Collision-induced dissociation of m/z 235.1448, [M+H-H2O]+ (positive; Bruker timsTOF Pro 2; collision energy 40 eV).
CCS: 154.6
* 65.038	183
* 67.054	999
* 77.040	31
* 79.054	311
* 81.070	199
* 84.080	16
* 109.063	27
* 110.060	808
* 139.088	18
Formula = C13H20N2O3
Smiles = O=C(O)C(CNC(=O)N1CC2CC1C2)C1CCC1
